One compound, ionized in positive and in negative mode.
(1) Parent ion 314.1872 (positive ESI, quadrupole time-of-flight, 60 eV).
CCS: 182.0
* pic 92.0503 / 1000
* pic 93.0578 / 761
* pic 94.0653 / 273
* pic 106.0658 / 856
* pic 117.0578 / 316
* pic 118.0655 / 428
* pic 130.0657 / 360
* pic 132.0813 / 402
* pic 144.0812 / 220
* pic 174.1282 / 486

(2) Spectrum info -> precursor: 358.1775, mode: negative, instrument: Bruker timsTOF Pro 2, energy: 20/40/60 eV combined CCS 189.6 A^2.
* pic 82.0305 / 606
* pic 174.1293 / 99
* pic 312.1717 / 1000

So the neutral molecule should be 313.1799 from 314.1872 as [M+H]+; 313.1793 from 358.1775 as [M+HCOO]-.
Q: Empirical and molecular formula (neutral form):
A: C18H23N3O2
Q: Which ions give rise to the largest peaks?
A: from the [M+HCOO]- precursor, 312.1717 C18H22N3O2-; 174.1293 C12H16N-; 82.0305 C4H4NO-
Q: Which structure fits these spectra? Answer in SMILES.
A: Cc1cc(CNC(=O)C(c2cccnc2)C2CCCCC2)no1
